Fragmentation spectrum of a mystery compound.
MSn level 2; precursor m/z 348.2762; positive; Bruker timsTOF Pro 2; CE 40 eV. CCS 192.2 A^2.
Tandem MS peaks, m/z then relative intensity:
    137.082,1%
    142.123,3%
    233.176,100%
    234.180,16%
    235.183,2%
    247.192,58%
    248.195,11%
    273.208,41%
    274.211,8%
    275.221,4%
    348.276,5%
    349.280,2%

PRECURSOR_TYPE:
[M+H]+
What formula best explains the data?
C19H33N5O
Molecular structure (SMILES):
COCCN1CCN(c2nccc(N3CCCC(C)(C)C3)n2)CC1C
Putative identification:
4-(3,3-dimethylpiperidin-1-yl)-2-[4-(2-methoxyethyl)-3-methylpiperazin-1-yl]pyrimidine
